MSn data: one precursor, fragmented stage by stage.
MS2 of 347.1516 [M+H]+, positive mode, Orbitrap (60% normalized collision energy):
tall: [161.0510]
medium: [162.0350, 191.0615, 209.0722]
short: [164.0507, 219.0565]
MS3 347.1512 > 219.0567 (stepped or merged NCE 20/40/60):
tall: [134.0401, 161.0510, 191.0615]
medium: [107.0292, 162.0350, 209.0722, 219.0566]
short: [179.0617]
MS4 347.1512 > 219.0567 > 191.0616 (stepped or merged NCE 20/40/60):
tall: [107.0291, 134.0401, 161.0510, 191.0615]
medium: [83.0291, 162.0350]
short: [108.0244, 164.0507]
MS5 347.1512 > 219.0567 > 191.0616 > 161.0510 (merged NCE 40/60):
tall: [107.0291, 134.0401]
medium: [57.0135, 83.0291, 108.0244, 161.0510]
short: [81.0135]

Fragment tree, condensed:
C17H20FN4O3+ -(C6H12N2O)-> C11H8FN2O2+ -(CO)-> C10H8FN2O+ -(CH2O)-> C9H6FN2+
Formula: C17H19FN4O3
Smiles: c1c(F)c(C)cc2c(=O)n(CC(=O)N3CCN(C(C)=O)CC3)cnc12
